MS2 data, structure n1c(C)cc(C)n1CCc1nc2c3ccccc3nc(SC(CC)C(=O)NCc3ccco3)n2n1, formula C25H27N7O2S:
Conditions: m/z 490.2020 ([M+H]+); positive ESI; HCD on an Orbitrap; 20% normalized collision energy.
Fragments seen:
+++ [above 30% of base peak]: 297.081 [C15H13N4OS+] 394.134 [C20H20N5O2S+] 490.203 [C25H28N7O2S+]
++ [5-30%]: 81.033 [C5H5O+] 314.107 [C15H16N5OS+]
+ [below 5%]: 97.076 [C5H9N2+] 213.077 325.123 [C16H17N6S+] 393.150 [C20H21N6OS+]
